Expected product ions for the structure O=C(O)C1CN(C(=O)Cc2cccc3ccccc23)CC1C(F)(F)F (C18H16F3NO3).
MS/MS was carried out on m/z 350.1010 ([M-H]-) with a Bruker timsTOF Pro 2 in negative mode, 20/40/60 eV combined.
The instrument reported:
- S (over 30%): 182.0437 [C6H7F3NO2-]
- M (5 to 30%): 114.0360,141.0710 [C11H9-],142.0310 [C6H5FNO2-],162.0375 [C6H6F2NO2-],166.0665 [C12H8N-],350.1014 [C18H15F3NO3-]
- W (up to 5%): 118.0474 [C5H6F2N-]
CCS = 178.2
